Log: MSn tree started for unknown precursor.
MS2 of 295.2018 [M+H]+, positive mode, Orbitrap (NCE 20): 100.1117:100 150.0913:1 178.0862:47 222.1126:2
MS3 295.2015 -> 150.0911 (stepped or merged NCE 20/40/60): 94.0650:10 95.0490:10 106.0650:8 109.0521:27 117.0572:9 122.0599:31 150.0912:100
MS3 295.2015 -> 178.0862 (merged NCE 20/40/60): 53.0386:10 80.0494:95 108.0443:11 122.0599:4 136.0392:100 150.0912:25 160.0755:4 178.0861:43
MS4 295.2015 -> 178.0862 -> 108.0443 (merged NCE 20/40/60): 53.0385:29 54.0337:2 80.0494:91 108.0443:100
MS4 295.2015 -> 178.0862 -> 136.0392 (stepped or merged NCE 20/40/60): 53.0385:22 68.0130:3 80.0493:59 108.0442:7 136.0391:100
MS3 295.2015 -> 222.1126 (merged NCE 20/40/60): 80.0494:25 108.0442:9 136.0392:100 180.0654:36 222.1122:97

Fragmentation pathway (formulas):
C16H27N2O3+ -(C7H15NO2)-> C9H12NO+
C16H27N2O3+ -(C6H15NO)-> C10H12NO2+ -(C4H6O)-> C6H6NO+
C16H27N2O3+ -(C6H15NO)-> C10H12NO2+ -(C3H6)-> C7H6NO2+
C16H27N2O3+ -(C4H11N)-> C12H16NO3+
1. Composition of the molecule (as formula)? C16H26N2O3
2. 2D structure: CCCOc1cc(N)ccc1C(=O)OCCN(CC)CC
3. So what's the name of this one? Propoxycaine
